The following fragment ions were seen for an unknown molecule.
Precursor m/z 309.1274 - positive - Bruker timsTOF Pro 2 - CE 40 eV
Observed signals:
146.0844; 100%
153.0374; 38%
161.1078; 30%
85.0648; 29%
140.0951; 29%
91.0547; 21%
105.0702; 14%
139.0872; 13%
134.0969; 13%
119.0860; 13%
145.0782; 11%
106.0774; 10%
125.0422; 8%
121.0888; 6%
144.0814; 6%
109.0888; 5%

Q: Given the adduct [M+H]+, what is the neutral mass? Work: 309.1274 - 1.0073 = 308.1201 Da.
41 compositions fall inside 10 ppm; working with C15H20N2O3S (+2.1 ppm; RDBE 7).
Proposed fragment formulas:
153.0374 C8H9OS+, loss of C7H12N2O2
140.0951 C7H12N2O+, loss of C8H9O2S
139.0872 C7H11N2O+, loss of C8H10O2S
125.0422 C7H9S+, loss of C8H12N2O3
106.0774 C8H10+, loss of C7H11N2O3S
105.0702 C8H9+, loss of C7H12N2O3S
91.0547 C7H7+, loss of C8H14N2O3S
Top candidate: 3-[(3,4-dimethylbenzenesulfonyl)methyl]-5-(2-methylpropyl)-1,2,4-oxadiazole, C15H20N2O3S, SMILES Cc1ccc(S(=O)(=O)Cc2noc(CC(C)C)n2)cc1C
